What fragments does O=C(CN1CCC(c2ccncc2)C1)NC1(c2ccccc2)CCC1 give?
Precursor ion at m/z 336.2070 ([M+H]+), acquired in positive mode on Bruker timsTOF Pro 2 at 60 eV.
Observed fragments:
  77.039 : 18.4 C6H5+
  91.055 : 100.0 C7H7+
  93.058 : 9.5 C6H7N+
  103.055 : 69.9 C8H7+
  106.066 : 10.0 C7H8N+
  115.054 : 10.2 C9H7+
  116.062 : 20.5 C9H8+
  117.058 : 10.0 C8H7N+
  118.065 : 15.7 C8H8N+
  119.072 : 8.8 C8H9N+
  120.081 : 86.4 C8H10N+
  129.071 : 11.0 C10H9+
  130.067 : 18.3 C9H8N+
  131.086 : 20.7 C10H11+
  132.083 : 5.4 C9H10N+
  161.108 : 18.9 C10H13N2+
